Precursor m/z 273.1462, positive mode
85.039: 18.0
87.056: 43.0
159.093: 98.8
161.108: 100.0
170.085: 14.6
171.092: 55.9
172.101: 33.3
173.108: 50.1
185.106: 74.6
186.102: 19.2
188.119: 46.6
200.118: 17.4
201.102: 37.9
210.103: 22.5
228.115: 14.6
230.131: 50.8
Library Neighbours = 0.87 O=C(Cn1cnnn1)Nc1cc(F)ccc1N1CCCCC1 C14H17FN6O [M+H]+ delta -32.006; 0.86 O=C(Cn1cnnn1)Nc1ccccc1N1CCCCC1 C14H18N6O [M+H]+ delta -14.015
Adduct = [M+H]+
Candidate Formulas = C13H16N6O (+1.3 ppm), C10H17FN6O2 (-2.9 ppm), C15H22F2S (-7.7 ppm); 19 CHNOPSFCl formulas within 10 ppm
Formula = C13H16N6O
Fragments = 185.106 C12H13N2+; 173.108 C11H13N2+; 171.092 C11H11N2+; 161.108 C10H13N2+; 159.093 C10H11N2+
Groups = amide; aniline nitrogen; benzene ring; pyrrolidine
Smiles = n1ncn(CC(=O)Nc2ccccc2N2CCCC2)n1
Name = N-[2-(pyrrolidin-1-yl)phenyl]-2-(1H-1,2,3,4-tetrazol-1-yl)acetamide
Instrument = Bruker timsTOF Pro 2
Collision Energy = 20 eV
Ccs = 159.7
